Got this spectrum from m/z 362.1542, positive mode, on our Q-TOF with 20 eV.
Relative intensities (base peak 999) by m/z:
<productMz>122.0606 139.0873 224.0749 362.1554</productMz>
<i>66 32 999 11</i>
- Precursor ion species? [M+H]+
- Which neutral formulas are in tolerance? C13H18F3N7O2 (-1.3 ppm), C18H23N3O3S (+2.5 ppm), C10H28ClN7OS2 (-4.4 ppm), C15H24F5NOS (-8.2 ppm); 78 CHNOPSFCl formulas within 10 ppm
- What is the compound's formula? C18H23N3O3S
- Peak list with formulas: 224.0749 C11H14NO2S+; 139.0873 C7H11N2O+; 122.0606 C7H8NO+
- Putative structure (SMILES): Cc1c(C(=O)NC(C)c2ccc(N3CCCS3(=O)=O)cc2)ccn1C
